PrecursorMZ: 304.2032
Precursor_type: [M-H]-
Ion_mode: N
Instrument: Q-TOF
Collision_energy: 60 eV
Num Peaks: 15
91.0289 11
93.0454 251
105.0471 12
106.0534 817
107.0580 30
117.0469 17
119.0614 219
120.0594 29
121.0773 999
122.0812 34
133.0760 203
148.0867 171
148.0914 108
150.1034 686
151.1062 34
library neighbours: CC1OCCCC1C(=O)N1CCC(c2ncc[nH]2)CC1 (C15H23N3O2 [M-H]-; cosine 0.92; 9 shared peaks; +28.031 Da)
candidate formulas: C17H27N3O2 (+0.5 ppm), C10H27N9S (-1.8 ppm), C15H26F3N3 (+8.5 ppm); 9 CHNOPSFCl formulas within 10 ppm
formula: C17H27N3O2
fragments: 150.1034 C8H12N3-; 121.0773 C7H9N2-; 106.0534 C6H6N2-
groups: amide; piperidine; imidazole
smiles: C1(C(C)C)OCCCC1C(=O)N1CCC(c2ncc[nH]2)CC1
name: 4-(1H-imidazol-2-yl)-1-[2-(propan-2-yl)oxane-3-carbonyl]piperidine
